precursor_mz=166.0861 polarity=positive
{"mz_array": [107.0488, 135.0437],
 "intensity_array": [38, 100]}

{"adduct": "[M+H]+", "neutral_mass": "165.0790", "candidate_formulas": "C9H11NO2 (-0.9 ppm), C4H12ClN5 (+4.2 ppm)", "formula": "C9H11NO2", "smiles": "CNCc1ccc(C(=O)O)cc1", "instrument": "Orbitrap ID-X", "collision_energy": "30% (normalized)"}
